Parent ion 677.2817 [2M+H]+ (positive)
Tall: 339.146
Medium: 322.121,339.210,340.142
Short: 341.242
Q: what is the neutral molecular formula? C18H18N4O3
MS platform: Bruker timsTOF Pro 2
CE: 20 eV
Collision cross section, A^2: 261.0
